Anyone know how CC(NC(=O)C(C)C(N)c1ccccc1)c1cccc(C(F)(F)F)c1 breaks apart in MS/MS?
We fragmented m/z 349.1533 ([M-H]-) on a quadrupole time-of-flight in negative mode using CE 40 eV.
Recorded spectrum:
Big peaks: 145.0283; 161.0775; 181.0835 | Mid-size peaks: 161.0738; 224.0902; 229.0695; 244.0917; 244.0980 | Small peaks: 98.0617; 163.0555; 173.0586; 184.0778; 201.0881; 209.0745
